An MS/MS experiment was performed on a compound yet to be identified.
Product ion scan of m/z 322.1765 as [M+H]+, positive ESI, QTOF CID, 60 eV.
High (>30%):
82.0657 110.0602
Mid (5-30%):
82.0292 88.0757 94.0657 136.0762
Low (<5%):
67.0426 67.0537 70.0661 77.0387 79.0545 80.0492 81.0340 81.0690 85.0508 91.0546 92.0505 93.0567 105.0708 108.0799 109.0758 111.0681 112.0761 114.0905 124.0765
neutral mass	321.1689
formula	C16H23N3O4
rdbe	7
groups	amide; lactam; methoxy; pyrrolidine
smiles	COCCN1CC(C(=O)N2CCCC2c2cc(C)no2)CC1=O
